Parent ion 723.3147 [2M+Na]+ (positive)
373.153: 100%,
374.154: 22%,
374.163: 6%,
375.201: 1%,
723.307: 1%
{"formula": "C21H22N2O3", "instrument": "Bruker timsTOF Pro 2", "collision_energy": "stepped 20/40/60 eV", "ccs": "266.4"}
